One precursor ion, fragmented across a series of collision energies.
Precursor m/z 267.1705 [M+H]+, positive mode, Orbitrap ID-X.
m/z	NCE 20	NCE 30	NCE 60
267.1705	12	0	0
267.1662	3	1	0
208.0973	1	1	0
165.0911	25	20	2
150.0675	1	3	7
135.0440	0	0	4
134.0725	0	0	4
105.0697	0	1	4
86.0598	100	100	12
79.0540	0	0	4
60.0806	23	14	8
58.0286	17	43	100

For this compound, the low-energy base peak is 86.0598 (C4H8NO+) and the high-energy base peak is 58.0286 (C2H4NO+).
Provide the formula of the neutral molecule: C14H22N2O3. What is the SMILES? CCN(C)C(=O)NCCc1ccc(OC)c(OC)c1.
